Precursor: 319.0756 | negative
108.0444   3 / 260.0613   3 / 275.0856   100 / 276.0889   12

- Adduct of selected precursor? [M-H]-
- exact_mass_neutral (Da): 320.0831
- Candidate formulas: C15H16N2O4S (-0.6 ppm), C11H12N8O2S (+7.8 ppm), C9H18F2N2O6S (-7.8 ppm), C12H17ClF4O3 (+8.3 ppm); 80 CHNOPSFCl formulas within 10 ppm
- Based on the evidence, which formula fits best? C15H16N2O4S
- Exercise: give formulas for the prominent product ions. 275.0856 C14H15N2O2S-
- Which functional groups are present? carboxylic acid; amide; methoxy; pyridine; thiophene
- Structure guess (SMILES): CCC(NC(=O)c1cc(OC)cc(C(=O)O)n1)c1cccs1
- MS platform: Bruker timsTOF Pro 2
- Which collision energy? 20 eV
- Collision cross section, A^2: 198.5
